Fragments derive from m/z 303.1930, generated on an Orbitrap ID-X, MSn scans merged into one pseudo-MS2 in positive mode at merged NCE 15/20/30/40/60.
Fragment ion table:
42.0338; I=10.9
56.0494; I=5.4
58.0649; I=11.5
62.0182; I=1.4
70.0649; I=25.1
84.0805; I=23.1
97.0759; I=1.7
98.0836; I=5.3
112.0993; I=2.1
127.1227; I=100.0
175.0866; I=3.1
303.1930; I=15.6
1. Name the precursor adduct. [M+H]+
2. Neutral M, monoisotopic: 302.1855
3. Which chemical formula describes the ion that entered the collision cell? C15H23N6O+
4. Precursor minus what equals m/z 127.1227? C8H8N4O
5. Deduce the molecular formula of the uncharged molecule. C15H22N6O
6. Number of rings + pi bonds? 8
7. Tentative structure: COc1cccc(-c2cn(CCN3CCN(C)CC3)nn2)n1
